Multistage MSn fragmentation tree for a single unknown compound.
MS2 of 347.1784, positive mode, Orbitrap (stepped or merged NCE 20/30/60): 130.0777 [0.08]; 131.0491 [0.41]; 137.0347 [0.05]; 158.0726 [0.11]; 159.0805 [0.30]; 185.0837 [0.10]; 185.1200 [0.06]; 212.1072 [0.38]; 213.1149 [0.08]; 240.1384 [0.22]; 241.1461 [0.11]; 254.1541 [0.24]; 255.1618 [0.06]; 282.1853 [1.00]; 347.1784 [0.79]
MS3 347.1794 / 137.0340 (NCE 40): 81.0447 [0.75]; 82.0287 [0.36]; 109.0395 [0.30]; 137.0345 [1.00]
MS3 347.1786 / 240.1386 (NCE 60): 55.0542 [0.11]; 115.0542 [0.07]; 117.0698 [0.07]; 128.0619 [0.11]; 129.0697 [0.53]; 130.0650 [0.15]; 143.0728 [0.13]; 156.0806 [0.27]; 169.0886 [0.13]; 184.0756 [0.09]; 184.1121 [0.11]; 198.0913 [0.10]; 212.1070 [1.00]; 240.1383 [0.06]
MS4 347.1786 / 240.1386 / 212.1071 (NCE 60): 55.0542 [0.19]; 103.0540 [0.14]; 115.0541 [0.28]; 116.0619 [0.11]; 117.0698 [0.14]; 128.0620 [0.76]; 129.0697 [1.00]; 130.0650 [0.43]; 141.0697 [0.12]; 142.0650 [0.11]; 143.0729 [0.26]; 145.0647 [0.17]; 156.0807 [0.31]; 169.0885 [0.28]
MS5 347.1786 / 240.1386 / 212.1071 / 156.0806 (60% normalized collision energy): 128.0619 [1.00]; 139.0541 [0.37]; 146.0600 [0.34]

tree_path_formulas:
C19H27N2O2S+, minus C3H9NOS gives C16H18NO+, minus C2H4 gives C14H14NO+, minus C3H4O gives C11H10N+
{"adduct": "[M+H]+", "formula": "C19H26N2O2S", "smiles": "N=S1(=O)CCCC2(CCCN2C(=O)c2cccc(C3CCC3)c2)C1"}
